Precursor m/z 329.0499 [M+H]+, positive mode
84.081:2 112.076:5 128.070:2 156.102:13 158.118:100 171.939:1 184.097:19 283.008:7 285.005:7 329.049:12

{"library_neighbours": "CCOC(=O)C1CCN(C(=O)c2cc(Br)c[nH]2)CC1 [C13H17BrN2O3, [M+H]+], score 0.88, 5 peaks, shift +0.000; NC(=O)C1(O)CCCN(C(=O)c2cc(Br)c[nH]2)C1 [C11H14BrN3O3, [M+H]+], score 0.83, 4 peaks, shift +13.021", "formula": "C13H17BrN2O3", "precursor_ion": "C13H18BrN2O3+", "groups": "ester; amide; piperidine; aryl bromide", "smiles": "CCOC(=O)C1CCCN(C(=O)c2cc(Br)c[nH]2)C1", "instrument": "Bruker timsTOF Pro 2", "collision_energy": "20 eV", "ccs": "165.6"}
